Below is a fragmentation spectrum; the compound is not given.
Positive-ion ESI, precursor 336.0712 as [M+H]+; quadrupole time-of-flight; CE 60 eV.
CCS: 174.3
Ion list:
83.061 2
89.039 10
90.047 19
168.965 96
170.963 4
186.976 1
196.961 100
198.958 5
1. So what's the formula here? C15H18BrN3O
2. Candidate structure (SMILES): Cc1cc(C(=O)NCCCn2ccnc2C)ccc1Br
